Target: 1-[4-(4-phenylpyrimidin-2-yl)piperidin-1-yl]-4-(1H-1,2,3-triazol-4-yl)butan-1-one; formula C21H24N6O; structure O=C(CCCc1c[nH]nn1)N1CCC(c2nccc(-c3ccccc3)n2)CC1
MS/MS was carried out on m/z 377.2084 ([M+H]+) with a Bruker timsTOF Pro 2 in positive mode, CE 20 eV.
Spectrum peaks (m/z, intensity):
110.060 = 3
138.067 = 9
223.124 = 2
240.150 = 100
294.161 = 5
349.203 = 12
377.209 = 39
